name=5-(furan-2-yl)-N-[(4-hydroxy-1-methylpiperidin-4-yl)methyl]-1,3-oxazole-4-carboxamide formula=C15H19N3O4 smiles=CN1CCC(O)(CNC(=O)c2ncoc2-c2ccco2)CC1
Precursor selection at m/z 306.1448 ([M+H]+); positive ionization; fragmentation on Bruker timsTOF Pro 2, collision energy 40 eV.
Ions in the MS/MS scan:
162.0190(100) C8H4NO3+|110.0969(39) C7H12N+|106.0291(32) C6H4NO+|134.0242(7) C7H4NO2+|95.0731(5) C6H9N+|108.0811(4) C7H10N+|161.0354(4) C8H5N2O2+|82.0654(4) C5H8N+|94.0655(4) C6H8N+|245.0931(2) C13H13N2O3+
